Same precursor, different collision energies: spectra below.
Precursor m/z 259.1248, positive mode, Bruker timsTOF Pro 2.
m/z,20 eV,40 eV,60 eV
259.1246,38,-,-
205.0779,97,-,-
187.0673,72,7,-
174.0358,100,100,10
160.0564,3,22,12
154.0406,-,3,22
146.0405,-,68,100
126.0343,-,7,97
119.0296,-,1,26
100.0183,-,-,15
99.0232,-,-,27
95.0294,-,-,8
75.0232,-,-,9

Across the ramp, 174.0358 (C10H5FNO+) is the base peak at the low end and 146.0405 (C9H5FN+) at the high end.
1. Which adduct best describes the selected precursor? [M+H]+
2. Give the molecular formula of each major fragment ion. 205.0779 C11H10FN2O+; 187.0673 C11H8FN2+; 174.0358 C10H5FNO+; 146.0405 C9H5FN+; 126.0343 C9H4N+
3. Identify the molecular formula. C15H15FN2O
4. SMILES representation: CN(CC1CC1)C(=O)c1cc(F)cc2cccnc12
5. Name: N-(cyclopropylmethyl)-6-fluoro-N-methylquinoline-8-carboxamide
